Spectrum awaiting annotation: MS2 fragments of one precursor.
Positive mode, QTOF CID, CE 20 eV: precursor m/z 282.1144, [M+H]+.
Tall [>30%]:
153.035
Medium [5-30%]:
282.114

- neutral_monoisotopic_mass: 281.1063
- Formula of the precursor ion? C14H17FNO4+
- Interpreted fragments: 153.035 C8H6FO2+
- Which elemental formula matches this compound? C14H16FNO4
- Structural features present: carboxylic acid, amide, methoxy, benzene ring, aryl fluoride
- Structure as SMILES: C1CC1CN(CC(=O)O)C(=O)c1ccc(OC)cc1F
